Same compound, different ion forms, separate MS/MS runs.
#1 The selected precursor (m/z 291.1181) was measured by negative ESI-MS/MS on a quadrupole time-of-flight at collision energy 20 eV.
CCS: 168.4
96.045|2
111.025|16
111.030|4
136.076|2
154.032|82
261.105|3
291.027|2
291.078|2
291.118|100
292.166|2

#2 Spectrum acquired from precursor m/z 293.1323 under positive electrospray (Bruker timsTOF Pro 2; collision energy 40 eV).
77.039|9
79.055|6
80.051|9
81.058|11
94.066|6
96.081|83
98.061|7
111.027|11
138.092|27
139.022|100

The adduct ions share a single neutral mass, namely 292.1254 from 291.1181 as [M-H]-; 292.1250 from 293.1323 as [M+H]+.
{"formula": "C15H20N2O2S", "fragments": "from the [M-H]- precursor, 154.032 C7H8NOS-; 111.030 C6H7S-", "smiles": "c1(CC)ccsc1C(=O)NC(C)(C)c1c(C)noc1C"}
